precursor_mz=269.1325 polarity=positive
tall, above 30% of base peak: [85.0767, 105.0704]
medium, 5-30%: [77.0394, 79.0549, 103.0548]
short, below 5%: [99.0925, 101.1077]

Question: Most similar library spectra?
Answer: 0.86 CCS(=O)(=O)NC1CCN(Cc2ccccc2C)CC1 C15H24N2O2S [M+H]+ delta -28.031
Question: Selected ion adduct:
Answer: [M+H]+
Question: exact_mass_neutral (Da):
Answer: 268.1245
Question: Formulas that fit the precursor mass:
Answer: C11H14F2N6 (+1.6 ppm), C13H20N2O2S (+2.5 ppm), C11H25O3PS (-3.7 ppm), C12H22ClFO3 (+4.0 ppm), C9H20N2O7 (-6.8 ppm); 18 CHNOPSFCl formulas within 10 ppm
Question: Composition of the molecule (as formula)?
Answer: C13H20N2O2S
Question: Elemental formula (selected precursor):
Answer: C13H21N2O2S+
Question: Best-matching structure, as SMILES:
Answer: CC1CNCCN1S(=O)(=O)CCc1ccccc1
Question: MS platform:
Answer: Bruker timsTOF Pro 2
Question: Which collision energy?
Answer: 40 eV
Question: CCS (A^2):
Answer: 162.4
